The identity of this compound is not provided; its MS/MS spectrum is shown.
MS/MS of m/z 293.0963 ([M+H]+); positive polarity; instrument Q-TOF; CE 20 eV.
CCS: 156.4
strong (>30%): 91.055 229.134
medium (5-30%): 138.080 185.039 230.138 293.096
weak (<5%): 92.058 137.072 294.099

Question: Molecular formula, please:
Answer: C14H16N2O3S
Question: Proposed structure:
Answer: COc1ccc(C)nc1NS(=O)(=O)Cc1ccccc1
